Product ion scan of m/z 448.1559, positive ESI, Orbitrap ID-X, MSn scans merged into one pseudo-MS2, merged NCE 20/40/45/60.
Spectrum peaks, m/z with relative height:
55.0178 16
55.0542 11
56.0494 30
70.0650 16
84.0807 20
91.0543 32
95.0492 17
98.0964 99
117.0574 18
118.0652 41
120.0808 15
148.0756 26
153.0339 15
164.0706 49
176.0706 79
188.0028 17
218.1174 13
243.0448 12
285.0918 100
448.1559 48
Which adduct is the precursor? [M+H]+. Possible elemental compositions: C20H28Cl2FN3O3 (-1.2 ppm), C23H27Cl2N3O2 (+1.3 ppm), C24H27F2NOS2 (-3.6 ppm); 106 CHNOPSFCl formulas within 5 ppm. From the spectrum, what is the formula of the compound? C23H27Cl2N3O2. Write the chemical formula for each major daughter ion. 285.0918 C14H19Cl2N2+, 176.0706 C10H10NO2+, 98.0964 C6H12N+. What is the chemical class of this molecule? Diazinanes / Piperazines. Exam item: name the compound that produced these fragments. Aripiprazole. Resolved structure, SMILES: O=C1CCc2ccc(OCCCCN3CCN(c4cccc(Cl)c4Cl)CC3)cc2N1.
